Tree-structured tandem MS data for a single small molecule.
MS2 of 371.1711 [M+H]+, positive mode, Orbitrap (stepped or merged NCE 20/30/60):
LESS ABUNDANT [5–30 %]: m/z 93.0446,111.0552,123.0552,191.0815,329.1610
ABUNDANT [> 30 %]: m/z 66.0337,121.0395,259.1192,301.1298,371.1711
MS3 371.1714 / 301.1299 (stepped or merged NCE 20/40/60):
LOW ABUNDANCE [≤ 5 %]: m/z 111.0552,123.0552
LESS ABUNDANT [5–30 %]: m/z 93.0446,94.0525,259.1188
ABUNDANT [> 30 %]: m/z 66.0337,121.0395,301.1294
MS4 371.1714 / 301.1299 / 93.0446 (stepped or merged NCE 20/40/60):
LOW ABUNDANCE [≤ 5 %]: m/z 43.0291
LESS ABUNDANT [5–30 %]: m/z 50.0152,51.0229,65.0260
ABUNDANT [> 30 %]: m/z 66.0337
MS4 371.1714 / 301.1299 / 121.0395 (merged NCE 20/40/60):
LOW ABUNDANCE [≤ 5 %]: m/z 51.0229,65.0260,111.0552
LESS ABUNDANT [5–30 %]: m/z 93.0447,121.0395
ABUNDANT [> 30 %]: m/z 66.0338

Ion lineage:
C19H23N4O4+, minus C4H6O gives C15H17N4O3+, minus C10H12N2O3 gives C5H5N2+
C19H23N4O4+, minus C4H6O gives C15H17N4O3+, minus C9H12N2O2 gives C6H5N2O+
Question: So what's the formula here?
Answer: C19H22N4O4
Question: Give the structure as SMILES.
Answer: COc1ccc(NC(C)=O)cc1NC(=O)c1ccnc(NC(=O)C(C)C)c1
